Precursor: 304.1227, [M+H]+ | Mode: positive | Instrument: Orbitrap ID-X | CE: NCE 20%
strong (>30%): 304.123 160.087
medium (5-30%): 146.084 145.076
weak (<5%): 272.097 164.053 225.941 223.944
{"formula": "C14H17N5OS", "name": "4-[3-(2-methoxyethyl)-[1,2,4]triazolo[3,4-b][1,3,4]thiadiazol-6-yl]-N,N-dimethylaniline", "smiles": "c12nnc(CCOC)n1nc(-c1ccc(N(C)C)cc1)s2"}
